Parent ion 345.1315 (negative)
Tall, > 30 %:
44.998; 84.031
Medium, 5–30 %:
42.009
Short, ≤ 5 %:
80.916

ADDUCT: [M+HCOO]-
FORMULA: C14H16N6O2
FRAGMENTS: 84.031 CH2N5-
SMILES: CC(O)c1ccc(-c2ccc(CNn3nnnc3N)o2)cc1
INSTRUMENT: Orbitrap ID-X
COLLISION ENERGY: NCE 60%
